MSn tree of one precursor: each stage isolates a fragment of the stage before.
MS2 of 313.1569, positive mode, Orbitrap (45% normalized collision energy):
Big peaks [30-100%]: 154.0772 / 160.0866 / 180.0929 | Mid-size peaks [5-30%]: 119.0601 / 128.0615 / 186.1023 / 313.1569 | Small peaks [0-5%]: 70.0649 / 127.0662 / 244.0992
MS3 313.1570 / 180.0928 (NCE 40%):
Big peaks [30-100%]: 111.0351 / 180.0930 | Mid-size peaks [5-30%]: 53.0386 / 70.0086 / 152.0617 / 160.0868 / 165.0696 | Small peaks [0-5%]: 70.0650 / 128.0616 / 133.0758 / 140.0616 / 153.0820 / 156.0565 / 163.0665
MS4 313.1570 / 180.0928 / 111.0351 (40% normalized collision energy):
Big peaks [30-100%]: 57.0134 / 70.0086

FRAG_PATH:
C16H18FN6+, minus C7H7N3 gives C9H11FN3+, minus C4H7N gives C5H4FN2+
{"adduct": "[M+H]+", "formula": "C16H17FN6", "smiles": "Cc1ncnc(N2CCN(c3nc4ccccc4[nH]3)CC2)c1F"}
